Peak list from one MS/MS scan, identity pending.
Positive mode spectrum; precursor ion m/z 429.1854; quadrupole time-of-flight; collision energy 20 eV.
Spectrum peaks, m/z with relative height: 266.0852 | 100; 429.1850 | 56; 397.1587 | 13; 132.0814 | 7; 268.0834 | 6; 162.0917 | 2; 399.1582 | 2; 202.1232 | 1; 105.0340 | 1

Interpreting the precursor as [M+H]+ gives M = 429.1854 - 1.0073, i.e. 428.1781 Da.
169 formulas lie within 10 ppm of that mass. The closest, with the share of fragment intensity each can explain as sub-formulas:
C22H26FN4O2P +0.9 ppm, 99%
C21H22F2N6O2 +2.1 ppm, 100%
C23H28N2O4S +2.7 ppm, 100%
Coverage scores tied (C23H28N2O4S, C21H22F2N6O2); formula set to C23H28N2O4S (+2.7 ppm, RDBE 11).
My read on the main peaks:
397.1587 C22H25N2O3S+, loss of methanol (CH4O)
266.0852 C13H16NO3S+, loss of C10H13NO
132.0814 C9H10N+, loss of C14H19NO4S
Parts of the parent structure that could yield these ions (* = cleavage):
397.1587 *C1Cc2ccccc2N(C(=O)c2ccc(S(=O)(=O)N3CCCCC3C)cc2)C1
266.0852 *C(=O)c1ccc(S(=O)(=O)N2CCCCC2C)cc1
132.0814 *C1Cc2ccccc2N(*)C1
Identified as 3-methoxy-1-{4-[(2-methylpiperidin-1-yl)sulfonyl]benzoyl}-1,2,3,4-tetrahydroquinoline (C23H28N2O4S); SMILES: COC1Cc2ccccc2N(C(=O)c2ccc(S(=O)(=O)N3CCCCC3C)cc2)C1
